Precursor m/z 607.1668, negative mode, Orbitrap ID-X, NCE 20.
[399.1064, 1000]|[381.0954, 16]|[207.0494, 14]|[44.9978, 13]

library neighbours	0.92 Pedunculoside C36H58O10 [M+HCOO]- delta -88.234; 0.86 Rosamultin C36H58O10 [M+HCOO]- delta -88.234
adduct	[M+HCOO]-
neutral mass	562.1686
candidate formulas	C27H30O13 (-0.1 ppm), C33H32Cl2O4 (+1.5 ppm), C31H34Cl2F2OS (+1.9 ppm), C19H35Cl2F3N2O9 (+2.5 ppm), C34H30ClF3S (-4.1 ppm); 348 CHNOPSFCl formulas within 5 ppm
formula	C27H30O13
precursor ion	C28H31O15-
class	Lignan glycosides
np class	Shikimates and Phenylpropanoids / Lignans
smiles	COc1cc(C2c3cc4c(c(OC5OC(CO)C(O)C(O)C5O)c3CC3COC(=O)C32)OCO4)cc(OC)c1O
name	alpha-peltatin-beta-D-glucoside
main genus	Podophyllum
